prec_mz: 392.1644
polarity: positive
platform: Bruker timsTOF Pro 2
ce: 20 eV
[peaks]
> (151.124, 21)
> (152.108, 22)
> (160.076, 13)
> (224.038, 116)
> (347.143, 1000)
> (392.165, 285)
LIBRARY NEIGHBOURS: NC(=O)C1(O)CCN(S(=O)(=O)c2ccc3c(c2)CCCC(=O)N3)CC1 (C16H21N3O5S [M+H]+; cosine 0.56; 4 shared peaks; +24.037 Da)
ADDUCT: [M+H]+
FORMULA: C19H25N3O4S
FRAGMENTS: 347.143 C18H23N2O3S+, 224.038 C10H10NO3S+
GROUPS: amide, lactam, sulfonamide, benzene ring, pyrrolidine
NAME: 1-[4-(2-oxopyrrolidin-1-yl)benzenesulfonyl]-octahydro-1H-indole-2-carboxamide
SMILES: NC(=O)C1CC2CCCCC2N1S(=O)(=O)c1ccc(N2CCCC2=O)cc1
